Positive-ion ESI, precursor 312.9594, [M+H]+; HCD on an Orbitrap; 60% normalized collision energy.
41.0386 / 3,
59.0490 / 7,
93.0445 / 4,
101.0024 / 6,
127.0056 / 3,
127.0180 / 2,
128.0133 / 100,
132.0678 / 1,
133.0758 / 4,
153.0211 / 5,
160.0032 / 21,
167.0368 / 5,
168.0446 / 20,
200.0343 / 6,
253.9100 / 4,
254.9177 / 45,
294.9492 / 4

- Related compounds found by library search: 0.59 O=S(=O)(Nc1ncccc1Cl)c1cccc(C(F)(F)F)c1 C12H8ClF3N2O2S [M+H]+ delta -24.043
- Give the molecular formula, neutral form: C8H10ClIN2O
- Write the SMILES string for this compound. CC(CO)Nc1cc(I)c(Cl)cn1
